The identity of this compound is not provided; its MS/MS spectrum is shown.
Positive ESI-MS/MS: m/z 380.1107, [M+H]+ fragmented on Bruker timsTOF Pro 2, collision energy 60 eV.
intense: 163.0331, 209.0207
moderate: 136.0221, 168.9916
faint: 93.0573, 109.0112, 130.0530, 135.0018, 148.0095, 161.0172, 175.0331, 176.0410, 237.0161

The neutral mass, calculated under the [M+H]+ assumption, is 380.1107 - 1.0073 = 379.1034 Da.
Taking C17H21N3O3S2 from the 130 candidates at 10 ppm (+2.6 ppm error, RDBE 9).
Working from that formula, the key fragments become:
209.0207 C9H9N2S2+, loss of C8H13NO3
163.0331 C8H7N2S+, loss of C9H15NO3S
Here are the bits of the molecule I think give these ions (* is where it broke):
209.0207 *CSc1ncnc2sc(C)c(C)c12
163.0331 *c1ncnc2sc(C)c(C)c12
Match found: C17H21N3O3S2 / Cc1sc2ncnc(SCC(=O)OCC(=O)NC3CCCC3)c2c1C
Other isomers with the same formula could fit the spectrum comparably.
